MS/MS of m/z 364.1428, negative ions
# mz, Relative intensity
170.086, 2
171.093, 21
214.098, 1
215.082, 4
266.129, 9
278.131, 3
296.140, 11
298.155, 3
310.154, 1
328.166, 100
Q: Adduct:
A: [M+Cl]-
Q: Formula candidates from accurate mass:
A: C18H23N3O3 (-1.6 ppm), C11H20FN9O2 (+3.0 ppm), C11H29ClN5O2P (-4.1 ppm), C16H20FN7 (-9.2 ppm); 35 CHNOPSFCl formulas within 10 ppm
Q: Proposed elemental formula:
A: C18H23N3O3
Q: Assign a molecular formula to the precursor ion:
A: C18H23ClN3O3-
Q: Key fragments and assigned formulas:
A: 328.166 C18H22N3O3-; 298.155 C17H20N3O2-; 296.140 C17H18N3O2-; 266.129 C16H16N3O-; 171.093 C11H11N2-
Q: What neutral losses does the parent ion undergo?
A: ClH (hydrogen chloride) to 328.166
Q: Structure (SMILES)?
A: COC1CC(CO)N(C(=O)c2nc(-c3cccc(C)c3)[nH]c2C)C1
Q: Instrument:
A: Bruker timsTOF Pro 2
Q: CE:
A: 20/40/60 eV combined
Q: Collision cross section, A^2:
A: 267.4
